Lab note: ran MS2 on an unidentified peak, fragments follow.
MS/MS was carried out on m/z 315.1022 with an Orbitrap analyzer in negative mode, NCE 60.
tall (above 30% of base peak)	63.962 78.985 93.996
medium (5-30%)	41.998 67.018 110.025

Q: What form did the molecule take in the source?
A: [M-H]-
Q: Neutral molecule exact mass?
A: 316.1093
Q: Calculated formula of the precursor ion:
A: C13H19N2O5S-
Q: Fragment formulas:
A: 93.996 CH4NO2S-; 78.985 CH3O2S-; 63.962 O2S-
Q: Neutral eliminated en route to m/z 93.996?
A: C12H15NO3
Q: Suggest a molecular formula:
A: C13H20N2O5S
Q: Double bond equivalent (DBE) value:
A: 5
Q: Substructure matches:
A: amide; methoxy; sulfonamide; piperidine; furan
Q: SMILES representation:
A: COC1(CNC(=O)c2ccoc2)CCN(S(C)(=O)=O)CC1
